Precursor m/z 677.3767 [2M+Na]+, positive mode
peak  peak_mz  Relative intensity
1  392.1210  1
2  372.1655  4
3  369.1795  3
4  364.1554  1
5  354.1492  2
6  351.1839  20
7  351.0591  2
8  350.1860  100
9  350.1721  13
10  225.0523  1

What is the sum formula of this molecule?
C19H25N3O2
Which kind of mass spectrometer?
Bruker timsTOF Pro 2
Which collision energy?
stepped 20/40/60 eV
CCS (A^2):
249.1
